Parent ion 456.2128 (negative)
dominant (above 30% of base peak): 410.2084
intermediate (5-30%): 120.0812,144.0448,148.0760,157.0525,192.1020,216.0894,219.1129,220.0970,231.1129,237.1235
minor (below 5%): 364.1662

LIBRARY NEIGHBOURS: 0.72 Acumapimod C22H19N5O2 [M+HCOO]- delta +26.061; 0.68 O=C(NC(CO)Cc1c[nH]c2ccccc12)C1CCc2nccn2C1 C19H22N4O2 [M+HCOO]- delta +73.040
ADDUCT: [M+HCOO]-
CANDIDATE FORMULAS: C13H27F2N9O4 (-2.0 ppm), C23H29N3O4 (-2.9 ppm), C23H35ClFNS (-4.1 ppm), C26H31ClFN (+4.1 ppm), C16H29N9O2S (-4.6 ppm); 39 CHNOPSFCl formulas within 5 ppm
FORMULA: C23H29N3O4
CLASS: Organoheterocyclic compounds / Indoles and derivatives
SMILES: c1(C)c(CCC(=O)NCCc2c[nH]c3ccc(OC)cc23)[nH]c(C)c1C(=O)OCC
NAME: ETHYL 5-(2-{[2-(5-METHOXY-1H-INDOL-3-YL)ETHYL]CARBAMOYL}ETHYL)-2,4-DIMETHYL-1H-PYRROLE-3-CARBOXYLATE
INSTRUMENT: Orbitrap ID-X
COLLISION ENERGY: merged NCE 15/20/60
